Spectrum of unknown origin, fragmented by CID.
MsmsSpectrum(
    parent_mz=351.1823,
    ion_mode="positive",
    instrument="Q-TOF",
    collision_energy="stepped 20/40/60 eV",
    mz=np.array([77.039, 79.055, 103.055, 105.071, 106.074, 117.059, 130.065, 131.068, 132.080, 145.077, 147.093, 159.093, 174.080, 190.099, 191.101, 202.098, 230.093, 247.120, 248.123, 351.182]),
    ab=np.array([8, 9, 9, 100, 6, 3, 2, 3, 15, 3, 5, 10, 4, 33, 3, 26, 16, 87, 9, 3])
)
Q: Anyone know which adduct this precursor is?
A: [M+H]+
Q: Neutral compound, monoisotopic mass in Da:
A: 350.1743
Q: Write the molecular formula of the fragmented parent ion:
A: C20H23N4O2+
Q: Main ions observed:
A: 247.120 C12H15N4O2+; 230.093 C12H12N3O2+; 202.098 C11H12N3O+; 190.099 C10H12N3O+; 132.080 C9H10N+; 105.071 C8H9+; 103.055 C8H7+; 79.055 C6H7+
Q: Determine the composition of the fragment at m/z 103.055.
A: C8H7+
Q: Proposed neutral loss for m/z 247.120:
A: C8H8
Q: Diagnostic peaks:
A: 77.039 = phenyl
Q: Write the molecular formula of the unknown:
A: C20H22N4O2
Q: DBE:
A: 12
Q: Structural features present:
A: amide; benzene ring
Q: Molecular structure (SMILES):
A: Cc1ccc(C)c(-n2cnc(=O)n2CC(=O)NC(C)c2ccccc2)c1
